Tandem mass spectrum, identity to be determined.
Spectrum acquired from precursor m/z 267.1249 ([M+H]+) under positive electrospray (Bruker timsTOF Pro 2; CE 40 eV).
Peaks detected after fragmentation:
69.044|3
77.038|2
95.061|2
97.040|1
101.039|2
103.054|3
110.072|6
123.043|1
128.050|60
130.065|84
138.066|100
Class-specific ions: 77.038 = phenyl
Neutral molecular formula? C15H14N4O
Translate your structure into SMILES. Cc1cc(NC(=O)c2ccc3ccccc3n2)n(C)n1
